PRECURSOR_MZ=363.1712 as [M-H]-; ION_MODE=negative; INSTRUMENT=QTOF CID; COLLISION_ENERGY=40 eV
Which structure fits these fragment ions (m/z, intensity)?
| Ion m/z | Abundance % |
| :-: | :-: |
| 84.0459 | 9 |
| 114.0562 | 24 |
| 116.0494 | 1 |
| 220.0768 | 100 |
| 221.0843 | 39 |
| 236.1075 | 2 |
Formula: C22H24N2O3
Smiles: COc1ccc(C(CNC(=O)C2CCOC2)c2c[nH]c3ccccc23)cc1
